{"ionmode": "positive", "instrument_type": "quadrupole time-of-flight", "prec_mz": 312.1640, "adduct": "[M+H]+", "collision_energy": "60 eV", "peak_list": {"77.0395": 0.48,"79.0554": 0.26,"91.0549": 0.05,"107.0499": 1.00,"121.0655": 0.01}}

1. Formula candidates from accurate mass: C16H25NO3S (+3.9 ppm), C17H18FN5 (+6.7 ppm), C10H26N5O2PS (+7.2 ppm), C9H22FN7O2S (+8.8 ppm); 23 CHNOPSFCl formulas within 10 ppm
2. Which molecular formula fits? C16H25NO3S
3. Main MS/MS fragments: 107.0499 C7H7O+; 91.0549 C7H7+; 79.0554 C6H7+; 77.0395 C6H5+
4. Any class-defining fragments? 91.0549 = benzyl/tropylium, 77.0395 = phenyl
5. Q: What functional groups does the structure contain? sulfone; tertiary amine; benzene ring
6. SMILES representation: CCN(Cc1ccccc1OC(C)C)C1CCS(=O)(=O)C1
